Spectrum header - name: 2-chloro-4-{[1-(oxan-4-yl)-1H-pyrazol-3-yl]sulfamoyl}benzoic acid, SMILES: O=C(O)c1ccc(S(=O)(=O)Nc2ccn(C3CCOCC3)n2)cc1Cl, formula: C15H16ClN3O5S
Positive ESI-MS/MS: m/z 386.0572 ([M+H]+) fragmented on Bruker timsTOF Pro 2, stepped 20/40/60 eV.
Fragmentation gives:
strong (>30%): 314.000 [C11H9ClN3O4S+] 386.058 [C15H17ClN3O5S+]
medium (5-30%): 83.048 [C5H7O+] 302.000 [C10H9ClN3O4S+] 304.086
weak (<5%): 67.055 [C5H7+] 85.066 [C5H9O+] 94.041 95.048 [C6H7O+] 165.021 192.032 202.957 [C7H4ClO3S+] 220.028 236.022
